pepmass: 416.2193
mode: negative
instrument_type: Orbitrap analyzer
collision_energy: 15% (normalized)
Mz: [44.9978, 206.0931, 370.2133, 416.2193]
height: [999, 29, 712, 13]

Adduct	[M+HCOO]-
Candidate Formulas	C13H31ClFN7O2 (-0.2 ppm), C21H29N3O3 (+0.6 ppm), C11H27F2N9O3 (+1.6 ppm); 21 CHNOPSFCl formulas within 5 ppm
Formula	C21H29N3O3
Neutral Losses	CH2O2 (formic acid from the adduct) to 370.2133
Smiles	CC(C)OCc1ccccc1CC(=O)NC1CC(Cn2cccn2)CC1O
